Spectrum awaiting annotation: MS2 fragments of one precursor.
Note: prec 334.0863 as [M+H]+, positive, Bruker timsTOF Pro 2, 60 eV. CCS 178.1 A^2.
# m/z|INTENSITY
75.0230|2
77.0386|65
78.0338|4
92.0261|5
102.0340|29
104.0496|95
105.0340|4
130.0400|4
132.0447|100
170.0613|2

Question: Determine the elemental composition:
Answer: C15H15N3O4S
Question: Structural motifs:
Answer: sulfonamide, benzene ring, pyridine
Question: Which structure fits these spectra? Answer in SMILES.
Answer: CN(C)S(=O)(=O)c1ccc(=O)n(Cc2nc3ccccc3o2)c1
